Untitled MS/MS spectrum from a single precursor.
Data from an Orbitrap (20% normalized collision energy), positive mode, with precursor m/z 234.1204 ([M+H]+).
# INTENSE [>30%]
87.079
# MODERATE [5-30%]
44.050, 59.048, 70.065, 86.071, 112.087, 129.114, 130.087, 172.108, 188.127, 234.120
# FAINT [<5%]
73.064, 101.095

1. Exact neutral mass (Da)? 233.1124
2. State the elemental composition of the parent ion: C7H16N5O4+
3. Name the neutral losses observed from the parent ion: NO2 (a nitro radical) to 188.127
4. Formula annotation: C7H15N5O4
5. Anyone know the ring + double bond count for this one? 3
6. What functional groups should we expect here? ester, methoxy, primary amine, nitro, guanidine
7. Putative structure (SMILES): C(CN=C(N)N[N+](=O)[O-])CC(N)C(=O)OC
